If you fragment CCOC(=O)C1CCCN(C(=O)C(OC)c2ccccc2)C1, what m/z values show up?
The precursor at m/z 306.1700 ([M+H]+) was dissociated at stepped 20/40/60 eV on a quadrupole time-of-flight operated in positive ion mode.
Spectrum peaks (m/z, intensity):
dominant (> 30 %): 246.150 [C15H20NO2+]; 218.119 [C13H16NO2+]
intermediate (5–30 %): 91.055 [C7H7+]
minor (≤ 5 %): 274.145 [C16H20NO3+]; 156.102 [C8H14NO2+]; 118.066 [C8H8N+]
Ion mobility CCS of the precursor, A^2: 167.5
